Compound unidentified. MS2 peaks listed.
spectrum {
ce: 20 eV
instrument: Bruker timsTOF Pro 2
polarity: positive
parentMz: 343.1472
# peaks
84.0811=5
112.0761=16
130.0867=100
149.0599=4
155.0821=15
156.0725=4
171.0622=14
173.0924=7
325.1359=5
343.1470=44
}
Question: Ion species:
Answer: [M+H]+
Question: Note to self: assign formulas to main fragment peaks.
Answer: 173.0924 C7H13N2O3+; 171.0622 C9H9F2O+; 155.0821 C7H11N2O2+; 130.0867 C6H12NO2+; 112.0761 C6H10NO+
Question: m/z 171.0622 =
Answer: C9H9F2O+
Question: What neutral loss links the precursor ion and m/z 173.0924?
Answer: C9H8F2O
Question: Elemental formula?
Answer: C16H20F2N2O4
Question: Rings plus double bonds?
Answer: 7
Question: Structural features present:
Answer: carboxylic acid, urea, benzene ring, piperidine
Question: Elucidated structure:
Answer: OC(=O)C1CCCN(C(=O)NC(C)c2cccc(OC(F)F)c2)C1
Question: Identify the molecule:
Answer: (3R)-1-({1-[3-(difluoromethoxy)phenyl]ethyl}carbamoyl)piperidine-3-carboxylic acid
